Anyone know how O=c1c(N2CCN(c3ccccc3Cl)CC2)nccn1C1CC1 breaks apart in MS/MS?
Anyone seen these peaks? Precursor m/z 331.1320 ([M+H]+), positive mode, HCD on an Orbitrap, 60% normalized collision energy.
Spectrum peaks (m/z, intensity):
* 80.0490: 5
* 107.0600: 7 = C6H7N2+
* 109.0631: 38 = C5H7N3+
* 111.0549: 6
* 118.0647: 26 = C8H8N+
* 119.0726: 37 = C8H9N+
* 121.0755: 4
* 135.0786: 5 = C7H9N3+
* 136.0502: 28 = C6H6N3O+
* 137.0580: 100
* 138.0101: 10 = C7H5ClN+
* 138.0658: 43 = C6H8N3O+
* 150.1022: 16 = C8H12N3+
* 154.0414: 39 = C8H9ClN+
* 160.0865: 5 = C9H10N3+
* 178.0973: 88 = C9H12N3O+
